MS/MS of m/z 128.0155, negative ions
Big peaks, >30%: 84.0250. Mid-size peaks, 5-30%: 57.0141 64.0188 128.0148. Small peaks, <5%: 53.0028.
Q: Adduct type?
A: [M-H]-
Q: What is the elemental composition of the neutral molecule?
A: C5H4FNO2
Q: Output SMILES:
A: c1(C(=O)O)cc(F)c[nH]1
Q: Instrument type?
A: Orbitrap ID-X
Q: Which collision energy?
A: merged NCE 20/30/60
